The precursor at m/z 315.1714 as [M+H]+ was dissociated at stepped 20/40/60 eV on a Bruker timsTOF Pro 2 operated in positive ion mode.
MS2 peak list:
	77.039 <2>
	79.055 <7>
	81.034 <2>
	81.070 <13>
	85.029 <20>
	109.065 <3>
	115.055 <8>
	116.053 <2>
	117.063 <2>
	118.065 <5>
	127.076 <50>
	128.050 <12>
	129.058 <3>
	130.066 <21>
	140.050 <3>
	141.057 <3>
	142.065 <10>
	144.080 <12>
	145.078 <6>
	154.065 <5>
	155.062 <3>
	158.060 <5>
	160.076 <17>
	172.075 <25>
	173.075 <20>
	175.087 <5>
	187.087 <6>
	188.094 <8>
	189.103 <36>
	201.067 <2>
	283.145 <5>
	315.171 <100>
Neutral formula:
C18H22N2O3
SMILES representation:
COc1cc(CNC(=O)CCC2CCCO2)c2ccccc2n1
Which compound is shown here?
N-[(2-methoxyquinolin-4-yl)methyl]-3-(oxolan-2-yl)propanamide
